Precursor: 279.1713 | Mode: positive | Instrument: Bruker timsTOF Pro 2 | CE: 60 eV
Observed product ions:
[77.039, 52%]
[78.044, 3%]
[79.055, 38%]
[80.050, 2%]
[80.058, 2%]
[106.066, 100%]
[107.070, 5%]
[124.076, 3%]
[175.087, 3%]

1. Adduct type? [M+H]+
2. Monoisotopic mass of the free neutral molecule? 278.1630
3. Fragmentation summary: 106.066 C7H8N+; 79.055 C6H7+; 77.039 C6H5+
4. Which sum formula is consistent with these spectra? C15H22N2O3
5. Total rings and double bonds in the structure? 6
6. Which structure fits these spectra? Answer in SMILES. CCc1ccnc(C(=O)N2CC(OC)CC2COC)c1
